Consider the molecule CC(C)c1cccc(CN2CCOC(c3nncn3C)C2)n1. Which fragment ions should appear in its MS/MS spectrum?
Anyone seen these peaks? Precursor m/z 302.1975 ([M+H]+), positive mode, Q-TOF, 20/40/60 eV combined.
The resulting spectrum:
m/z:302.198, relInt:999, annotation:C16H24N5O+; m/z:135.105, relInt:290, annotation:C9H13N+; m/z:177.139, relInt:215, annotation:C11H17N2+; m/z:134.097, relInt:211, annotation:C9H12N+; m/z:219.150, relInt:204, annotation:C13H19N2O+; m/z:119.074, relInt:118, annotation:C8H9N+; m/z:110.072, relInt:99, annotation:C5H8N3+; m/z:120.081, relInt:94, annotation:C8H10N+; m/z:93.070, relInt:63; m/z:126.067, relInt:56, annotation:C5H8N3O+; m/z:91.055, relInt:52, annotation:C7H7+; m/z:79.055, relInt:49; m/z:163.124, relInt:48, annotation:C10H15N2+; m/z:84.056, relInt:47, annotation:C3H6N3+; m/z:152.082, relInt:47, annotation:C7H10N3O+; m/z:98.061, relInt:44, annotation:C5H8NO+
Ion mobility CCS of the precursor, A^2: 167.1
